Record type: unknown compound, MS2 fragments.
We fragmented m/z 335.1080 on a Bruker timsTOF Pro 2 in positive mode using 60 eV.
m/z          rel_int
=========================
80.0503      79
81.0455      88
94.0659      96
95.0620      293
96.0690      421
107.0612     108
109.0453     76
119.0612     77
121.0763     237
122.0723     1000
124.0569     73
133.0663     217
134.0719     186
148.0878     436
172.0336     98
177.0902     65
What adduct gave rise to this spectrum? [M+H]+
Exact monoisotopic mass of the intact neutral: 334.0997
Calculated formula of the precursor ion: C16H17ClFN4O+
Assign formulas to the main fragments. 172.0336 C8H8ClFN+; 109.0453 C7H6F+; 96.0690 C5H8N2+
Assign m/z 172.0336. C8H8ClFN+
The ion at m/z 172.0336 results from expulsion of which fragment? C8H9N3O
Which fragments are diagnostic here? 109.0453 = fluorobenzyl
State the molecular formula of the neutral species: C16H16ClFN4O
What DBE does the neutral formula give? 10
Predicted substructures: aniline nitrogen, benzene ring, pyrazole, aryl fluoride, aryl chloride
Annotated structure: Cc1cc(NCc2cc(-c3cnn(C)c3C)no2)c(Cl)cc1F
